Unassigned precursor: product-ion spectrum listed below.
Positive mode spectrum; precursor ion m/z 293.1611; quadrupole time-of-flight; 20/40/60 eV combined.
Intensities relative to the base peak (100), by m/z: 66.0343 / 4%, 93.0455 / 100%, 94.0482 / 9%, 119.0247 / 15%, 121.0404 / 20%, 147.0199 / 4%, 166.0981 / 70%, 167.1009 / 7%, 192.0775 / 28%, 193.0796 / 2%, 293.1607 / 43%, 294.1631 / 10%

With [M+H]+ as the ion type, we get M = 293.1611 - 1.0073 = 292.1538.
A 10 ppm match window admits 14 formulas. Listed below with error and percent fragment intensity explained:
C14H20N4O3 +1.0 ppm, 53%
C8H21N8O2P +4.5 ppm, 41%
C12H17FN8 -7.5 ppm, 39%
In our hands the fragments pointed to C14H20N4O3: +1.0 ppm, RDBE 7.
Assign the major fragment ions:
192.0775 C9H10N3O2+, loss of C5H11NO
166.0981 C8H12N3O+, loss of C6H9NO2
147.0199 C7H3N2O2+, loss of C7H18N2O
121.0404 C6H5N2O+, loss of C8H16N2O2
119.0247 C6H3N2O+, loss of C8H18N2O2
93.0455 C5H5N2+, loss of C9H16N2O3
66.0343 C4H4N+, loss of C10H17N3O3
Formula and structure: C14H20N4O3; CN(C)C(=O)c1cc(NC(=O)NC2(C)CCOC2)ccn1
